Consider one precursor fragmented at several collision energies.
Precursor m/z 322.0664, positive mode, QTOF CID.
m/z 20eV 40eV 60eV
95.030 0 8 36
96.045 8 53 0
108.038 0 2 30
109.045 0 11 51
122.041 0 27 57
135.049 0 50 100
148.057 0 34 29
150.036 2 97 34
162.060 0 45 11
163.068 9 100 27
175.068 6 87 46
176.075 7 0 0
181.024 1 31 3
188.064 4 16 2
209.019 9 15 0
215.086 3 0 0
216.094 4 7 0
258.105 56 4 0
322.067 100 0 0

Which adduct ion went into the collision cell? [M+H]+
Which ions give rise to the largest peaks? 209.019 C9H6FN2OS+, 181.024 C8H6FN2S+, 163.068 C9H8FN2+, 109.045 C7H6F+, 95.030 C6H4F+
Molecular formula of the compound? C14H12FN3O3S
Which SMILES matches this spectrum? Cc1cc(CS(=O)(=O)c2nccn2-c2cccc(F)c2)no1
